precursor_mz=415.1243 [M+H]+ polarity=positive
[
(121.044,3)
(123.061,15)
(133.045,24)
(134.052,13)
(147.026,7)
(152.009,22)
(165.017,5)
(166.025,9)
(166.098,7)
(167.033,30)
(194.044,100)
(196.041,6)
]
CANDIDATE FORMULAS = C20H19FN4O3S (+2.0 ppm), C15H20ClFN8OS (+4.1 ppm), C19H24Cl2F4O (+7.2 ppm), C19H27ClN2O2S2 (-7.8 ppm); 221 CHNOPSFCl formulas within 10 ppm
FORMULA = C20H19FN4O3S
FRAGMENTS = 194.044 C10H9FNS+, 166.098 C8H12N3O+
SMILES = c1(-c2c(C)sc(=O)n2CC(=O)Nc2cc(C(=O)N(C)C)ccn2)ccc(F)cc1
INSTRUMENT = Bruker timsTOF Pro 2
COLLISION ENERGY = 60 eV
CCS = 204.4
